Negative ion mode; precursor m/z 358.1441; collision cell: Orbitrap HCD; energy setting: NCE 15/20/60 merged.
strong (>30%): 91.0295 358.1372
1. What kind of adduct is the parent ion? [M+Cl]-
2. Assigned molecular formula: C18H21N5O
3. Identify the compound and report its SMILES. CCOc1ccc(CNc2ccc(CNc3ncn[nH]3)cc2)cc1
4. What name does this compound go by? N-{4-[(4-ethoxybenzyl)amino]benzyl}-1H-1,2,4-triazol-5-amine
